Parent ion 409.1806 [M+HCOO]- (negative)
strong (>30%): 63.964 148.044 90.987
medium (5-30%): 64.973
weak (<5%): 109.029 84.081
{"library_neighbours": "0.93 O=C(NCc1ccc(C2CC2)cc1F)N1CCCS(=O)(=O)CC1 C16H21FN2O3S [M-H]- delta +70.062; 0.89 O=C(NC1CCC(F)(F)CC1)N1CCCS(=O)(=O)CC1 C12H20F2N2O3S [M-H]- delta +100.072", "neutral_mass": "364.1821", "formula": "C19H28N2O3S", "fragments": "148.044 C5H10NO2S-; 90.987 C2H3O2S-; 63.964 O2S-", "smiles": "O=C(NCc1ccc(C2CCCCC2)cc1)N1CCCS(=O)(=O)CC1", "name": "N-[(4-cyclohexylphenyl)methyl]-1,1-dioxo-1lambda6,4-thiazepane-4-carboxamide", "instrument": "Bruker timsTOF Pro 2", "collision_energy": "60 eV", "ccs": "203.5"}
